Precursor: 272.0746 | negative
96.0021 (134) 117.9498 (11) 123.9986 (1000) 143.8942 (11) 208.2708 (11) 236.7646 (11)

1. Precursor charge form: [M-H]-
2. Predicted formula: C15H15NO2S
3. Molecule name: 3-{[(2-hydroxyphenyl)sulfanyl]methyl}-N-methylbenzamide
4. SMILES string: CNC(=O)c1cccc(CSc2ccccc2O)c1
5. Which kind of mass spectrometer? Bruker timsTOF Pro 2
6. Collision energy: 60 eV
7. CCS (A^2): 167.0
